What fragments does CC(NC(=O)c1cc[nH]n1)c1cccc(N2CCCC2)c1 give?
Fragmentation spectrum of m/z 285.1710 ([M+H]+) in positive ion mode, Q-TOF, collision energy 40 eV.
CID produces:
174.128 (1.00) <C12H16N+>
172.112 (0.28) <C12H14N+>
132.081 (0.18) <C9H10N+>
95.024 (0.10) <C4H3N2O+>
105.070 (0.05) <C8H9+>
146.096 (0.04) <C10H12N+>
145.088 (0.04) <C10H11N+>
130.065 (0.03) <C9H8N+>
118.065 (0.03) <C8H8N+>
117.058 (0.03) <C8H7N+>
131.073 (0.03) <C9H9N+>
159.104 (0.03) <C11H13N+>
144.081 (0.03) <C10H10N+>
158.097 (0.02) <C11H12N+>
147.104 (0.02) <C10H13N+>
